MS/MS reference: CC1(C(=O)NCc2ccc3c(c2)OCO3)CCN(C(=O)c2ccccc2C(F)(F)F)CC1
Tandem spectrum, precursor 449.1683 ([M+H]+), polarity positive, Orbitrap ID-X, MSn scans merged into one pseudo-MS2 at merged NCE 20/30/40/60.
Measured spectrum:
135.0438	100
51.0229	47
77.0385	36
95.0490	11
105.0334	10
79.0541	10
173.0207	5
270.1104	4
105.0446	4
182.0410	3
449.1705	3
130.0286	2
